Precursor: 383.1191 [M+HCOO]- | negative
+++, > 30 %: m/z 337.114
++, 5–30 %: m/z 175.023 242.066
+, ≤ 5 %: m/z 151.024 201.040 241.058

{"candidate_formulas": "C13H13F3N8 (-1.9 ppm), C14H26O5S2 (-3.8 ppm), C11H19FN4O7 (-8.5 ppm), C10H16F6N4O2 (+9.3 ppm); 69 CHNOPSFCl formulas within 10 ppm", "formula": "C13H13F3N8", "precursor_ion": "C14H14F3N8O2-", "fragments": "337.114 C13H12F3N8-, 242.066 C9H7F3N5-, 201.040 C7H4F3N4-", "neutral_losses": "CH2O2 (formic acid from the adduct) to 337.114", "groups": "pyrimidine; trifluoromethyl", "smiles": "Cc1cc(N2CCn3c(C)nnc3C2)n2nc(C(F)(F)F)nc2n1", "instrument": "Bruker timsTOF Pro 2", "collision_energy": "stepped 20/40/60 eV", "ccs": "184.8"}
